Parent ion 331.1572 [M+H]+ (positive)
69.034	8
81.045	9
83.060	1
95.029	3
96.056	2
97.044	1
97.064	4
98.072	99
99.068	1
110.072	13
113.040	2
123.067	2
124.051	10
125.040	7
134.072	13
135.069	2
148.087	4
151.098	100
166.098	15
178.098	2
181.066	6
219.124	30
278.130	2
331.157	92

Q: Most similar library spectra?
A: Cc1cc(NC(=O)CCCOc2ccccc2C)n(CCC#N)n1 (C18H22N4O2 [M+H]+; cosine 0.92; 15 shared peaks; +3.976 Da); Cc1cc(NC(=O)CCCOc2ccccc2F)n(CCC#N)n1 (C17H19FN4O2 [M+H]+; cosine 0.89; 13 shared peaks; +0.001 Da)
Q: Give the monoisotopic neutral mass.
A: 330.1492
Q: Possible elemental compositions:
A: C17H19FN4O2 (+2.2 ppm), C10H27N4O4PS (+2.6 ppm), C12H28ClN2O4P (+7.3 ppm), C15H27N2O2PS (-9.6 ppm); 50 CHNOPSFCl formulas within 10 ppm
Q: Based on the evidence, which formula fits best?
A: C17H19FN4O2
Q: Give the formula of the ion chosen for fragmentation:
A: C17H20FN4O2+
Q: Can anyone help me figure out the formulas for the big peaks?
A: 219.124 C11H15N4O+; 166.098 C8H12N3O+; 151.098 C7H11N4+; 134.072 C7H8N3+; 124.051 C5H6N3O+; 110.072 C5H8N3+; 98.072 C4H8N3+; 81.045 C4H5N2+
Q: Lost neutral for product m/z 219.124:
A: C6H5FO
Q: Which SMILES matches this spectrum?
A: Cc1cc(NC(=O)CCCOc2cccc(F)c2)n(CCC#N)n1
Q: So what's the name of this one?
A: N-[1-(2-cyanoethyl)-3-methyl-1H-pyrazol-5-yl]-4-(3-fluorophenoxy)butanamide
Q: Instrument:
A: Bruker timsTOF Pro 2
Q: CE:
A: stepped 20/40/60 eV
Q: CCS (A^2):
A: 176.8
